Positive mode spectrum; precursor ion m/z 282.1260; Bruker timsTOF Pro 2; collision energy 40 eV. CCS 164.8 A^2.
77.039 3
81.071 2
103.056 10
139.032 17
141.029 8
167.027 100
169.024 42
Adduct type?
[M+H]+
Formula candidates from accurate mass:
C10H17F2N3O4 (0.0 ppm), C15H20ClNO2 (+1.7 ppm), C14H20NO3P (+2.3 ppm), C11H13F2N7 (-4.7 ppm), C13H16F5N (-5.6 ppm); 22 CHNOPSFCl formulas within 10 ppm
MolecularFormula:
C15H20ClNO2
Precursor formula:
C15H21ClNO2+
Major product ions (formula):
167.027 C9H8ClO+, 139.032 C8H8Cl+, 103.056 C8H7+, 77.039 C6H5+
Q: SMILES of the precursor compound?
Cc1cc(Cl)c(C(=O)N2CCC(CCO)C2)cc1C
Which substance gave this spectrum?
2-[1-(2-chloro-4,5-dimethylbenzoyl)pyrrolidin-3-yl]ethan-1-ol
